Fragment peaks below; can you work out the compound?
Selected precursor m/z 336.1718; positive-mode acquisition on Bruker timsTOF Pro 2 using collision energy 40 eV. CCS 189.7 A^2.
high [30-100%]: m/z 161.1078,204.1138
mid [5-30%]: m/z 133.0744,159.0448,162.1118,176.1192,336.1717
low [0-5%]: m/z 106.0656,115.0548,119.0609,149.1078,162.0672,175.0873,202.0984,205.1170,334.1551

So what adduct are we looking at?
[M+H]+
What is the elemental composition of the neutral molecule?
C20H21N3O2
Q: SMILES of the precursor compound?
O=C(NCc1ccc(N2CCCC2)nc1)C1=Cc2ccccc2OC1
